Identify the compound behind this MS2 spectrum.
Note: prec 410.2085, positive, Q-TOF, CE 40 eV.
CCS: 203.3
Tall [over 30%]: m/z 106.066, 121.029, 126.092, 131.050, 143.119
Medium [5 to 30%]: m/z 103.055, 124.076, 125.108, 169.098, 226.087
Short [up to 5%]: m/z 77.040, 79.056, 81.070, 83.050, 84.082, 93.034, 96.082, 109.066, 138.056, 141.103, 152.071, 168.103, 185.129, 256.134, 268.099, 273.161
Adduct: [M+H]+
Neutral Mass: 409.2002
Fragments: 131.050 C9H7O+; 126.092 C7H12NO+; 121.029 C7H5O2+
Formula: C23H27N3O4
Smiles: NC(=O)CC1CCCN(C(=O)CC(NC(=O)c2ccc(O)cc2)c2ccccc2)C1
